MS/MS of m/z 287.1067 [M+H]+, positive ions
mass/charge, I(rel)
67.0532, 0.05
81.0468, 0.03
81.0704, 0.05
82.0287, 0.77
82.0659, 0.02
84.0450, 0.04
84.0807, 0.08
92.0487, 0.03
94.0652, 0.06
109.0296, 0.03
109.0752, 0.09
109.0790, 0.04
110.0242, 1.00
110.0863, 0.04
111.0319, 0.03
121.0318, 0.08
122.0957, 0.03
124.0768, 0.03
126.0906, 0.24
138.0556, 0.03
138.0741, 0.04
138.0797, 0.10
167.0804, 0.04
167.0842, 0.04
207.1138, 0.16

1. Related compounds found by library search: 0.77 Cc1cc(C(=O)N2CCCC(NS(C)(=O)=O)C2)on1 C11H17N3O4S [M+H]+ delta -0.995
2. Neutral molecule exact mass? 286.0987
3. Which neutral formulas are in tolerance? C11H16FN4O2P (-0.2 ppm), C12H18N2O4S (+2.4 ppm), C15H17F3S (-3.1 ppm), C14H19ClO4 (+7.8 ppm), C9H22N2O4S2 (-9.4 ppm); 40 CHNOPSFCl formulas within 10 ppm
4. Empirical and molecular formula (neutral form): C12H18N2O4S
5. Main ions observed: 138.0797 C7H10N2O+, 126.0906 C7H12NO+, 110.0242 C5H4NO2+, 109.0752 C6H9N2+, 82.0287 C4H4NO+
6. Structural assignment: Cc1cc(C(=O)N(C(C)CS(C)(=O)=O)C2CC2)on1
7. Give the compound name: N-cyclopropyl-N-(1-methanesulfonylpropan-2-yl)-3-methyl-1,2-oxazole-5-carboxamide
8. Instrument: Bruker timsTOF Pro 2
9. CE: 40 eV
10. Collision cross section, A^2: 157.9
